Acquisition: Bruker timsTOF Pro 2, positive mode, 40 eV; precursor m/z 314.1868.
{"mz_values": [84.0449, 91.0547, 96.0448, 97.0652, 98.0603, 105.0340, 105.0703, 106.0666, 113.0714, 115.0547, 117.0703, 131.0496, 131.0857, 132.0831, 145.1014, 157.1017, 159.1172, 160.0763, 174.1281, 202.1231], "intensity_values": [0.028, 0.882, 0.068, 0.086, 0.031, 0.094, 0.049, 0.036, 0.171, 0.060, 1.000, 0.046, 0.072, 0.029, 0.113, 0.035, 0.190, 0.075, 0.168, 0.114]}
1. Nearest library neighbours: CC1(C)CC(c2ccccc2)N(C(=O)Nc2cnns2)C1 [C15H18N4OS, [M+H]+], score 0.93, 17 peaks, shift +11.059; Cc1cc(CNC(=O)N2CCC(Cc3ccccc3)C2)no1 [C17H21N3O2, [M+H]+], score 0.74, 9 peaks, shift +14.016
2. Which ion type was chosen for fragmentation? [M+H]+
3. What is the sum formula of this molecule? C18H23N3O2
4. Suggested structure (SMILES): Cc1cc(CNC(=O)N2CC(C)(C)CC2c2ccccc2)no1
